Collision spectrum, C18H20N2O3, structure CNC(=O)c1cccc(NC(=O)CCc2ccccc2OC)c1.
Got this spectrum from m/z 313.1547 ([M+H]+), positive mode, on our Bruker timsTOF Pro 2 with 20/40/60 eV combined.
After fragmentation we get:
77.039 : 5%, 91.055 : 55%, 93.071 : 5%, 94.066 : 20%, 103.055 : 2%, 105.071 : 5%, 120.047 : 9%, 121.066 : 64%, 135.081 : 14%, 151.088 : 100%, 163.076 : 3%, 282.113 : 25%, 313.155 : 4%
